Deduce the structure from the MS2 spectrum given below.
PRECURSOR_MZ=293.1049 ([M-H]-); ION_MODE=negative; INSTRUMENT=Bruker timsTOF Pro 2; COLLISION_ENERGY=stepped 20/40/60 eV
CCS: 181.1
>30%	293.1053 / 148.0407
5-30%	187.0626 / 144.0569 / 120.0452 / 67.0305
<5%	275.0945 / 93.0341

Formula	C16H14N4O2
Smiles	O=C(NCc1cccc(O)c1)c1ccc(-n2cccn2)nc1
Name	N-[(3-hydroxyphenyl)methyl]-6-(1H-pyrazol-1-yl)pyridine-3-carboxamide
